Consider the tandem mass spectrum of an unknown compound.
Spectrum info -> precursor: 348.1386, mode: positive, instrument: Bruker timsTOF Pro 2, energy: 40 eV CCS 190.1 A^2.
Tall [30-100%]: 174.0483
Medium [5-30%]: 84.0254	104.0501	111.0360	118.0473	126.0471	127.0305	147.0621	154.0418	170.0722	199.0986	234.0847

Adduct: [M+H]+
Formula: C15H15F2N7O
Smiles: CC(C(=O)Nc1cnn(CC(F)F)c1)n1nnc(-c2ccccc2)n1
